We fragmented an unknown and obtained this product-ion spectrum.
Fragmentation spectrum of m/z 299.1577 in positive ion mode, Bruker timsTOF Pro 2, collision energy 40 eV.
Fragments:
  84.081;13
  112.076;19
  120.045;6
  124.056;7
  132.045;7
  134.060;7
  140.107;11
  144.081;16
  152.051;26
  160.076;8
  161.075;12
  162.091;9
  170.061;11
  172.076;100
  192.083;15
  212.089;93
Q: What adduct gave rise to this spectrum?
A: [M+H]+
Q: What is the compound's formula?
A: C15H20F2N2O2
Q: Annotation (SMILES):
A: CC(C)C(=O)NC1CCN(c2ccccc2OC(F)F)C1
